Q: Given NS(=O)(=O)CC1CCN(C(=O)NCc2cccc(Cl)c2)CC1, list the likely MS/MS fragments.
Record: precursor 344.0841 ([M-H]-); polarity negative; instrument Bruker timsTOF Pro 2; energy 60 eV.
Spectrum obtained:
tall, >30%:
78.9740, 79.9822
medium, 5-30%:
61.9711, 63.9626, 177.0690
short, <5%:
177.0739
Ion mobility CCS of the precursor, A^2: 180.8
